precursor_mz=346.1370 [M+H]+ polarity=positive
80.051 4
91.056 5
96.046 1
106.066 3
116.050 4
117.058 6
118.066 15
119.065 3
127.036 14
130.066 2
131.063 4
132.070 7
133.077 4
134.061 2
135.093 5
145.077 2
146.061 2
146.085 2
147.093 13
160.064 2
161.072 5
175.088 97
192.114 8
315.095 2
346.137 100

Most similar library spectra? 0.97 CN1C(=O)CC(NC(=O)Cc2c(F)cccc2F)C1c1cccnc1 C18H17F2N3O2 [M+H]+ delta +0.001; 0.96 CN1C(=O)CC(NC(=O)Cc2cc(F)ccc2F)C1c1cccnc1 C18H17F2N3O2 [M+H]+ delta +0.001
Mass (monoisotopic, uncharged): 345.1289
Give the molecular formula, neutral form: C18H17F2N3O2
Top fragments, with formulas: 127.036 C7H5F2+
Annotation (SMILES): CN1C(=O)CC(NC(=O)Cc2ccc(F)cc2F)C1c1cccnc1
Instrument: Bruker timsTOF Pro 2
Which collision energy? 20/40/60 eV combined
CCS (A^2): 184.1
